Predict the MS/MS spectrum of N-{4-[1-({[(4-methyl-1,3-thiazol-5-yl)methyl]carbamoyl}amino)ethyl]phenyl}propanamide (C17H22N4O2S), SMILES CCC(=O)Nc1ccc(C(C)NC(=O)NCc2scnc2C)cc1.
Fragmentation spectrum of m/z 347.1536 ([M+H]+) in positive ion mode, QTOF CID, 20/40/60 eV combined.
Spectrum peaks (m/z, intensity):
120.0818 [100] [C8H10N+], 176.1080 [56] [C11H14NO+], 347.1546 [13] [C17H23N4O2S+], 155.0282 [9] [C6H7N2OS+], 103.0550 [5] [C8H7+], 100.0223 [5] [C4H6NS+], 150.0922 [3] [C9H12NO+], 198.0707 [3] [C8H12N3OS+], 112.0223 [3] [C5H6NS+], 94.0663 [2] [C6H8N+], 121.0657 [2], 77.0391 [2] [C6H5+]
Ion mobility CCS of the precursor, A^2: 172.8
